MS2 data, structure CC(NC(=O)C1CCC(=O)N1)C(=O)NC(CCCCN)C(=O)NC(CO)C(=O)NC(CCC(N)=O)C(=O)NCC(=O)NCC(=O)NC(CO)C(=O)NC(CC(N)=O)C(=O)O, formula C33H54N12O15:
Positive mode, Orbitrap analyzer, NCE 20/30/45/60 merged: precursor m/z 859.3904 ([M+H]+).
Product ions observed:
strong (> 30 %): 84.0807 / 129.1024. medium (5–30 %): 60.0443 / 84.0441 / 105.0659 / 133.0612 / 141.1026 / 153.1023 / 155.0816 / 171.1134 / 180.1138 / 183.0770 / 195.1134 / 202.0834 / 216.0993 / 350.1853 / 362.1843 / 380.1956 / 398.2061 / 859.3891.
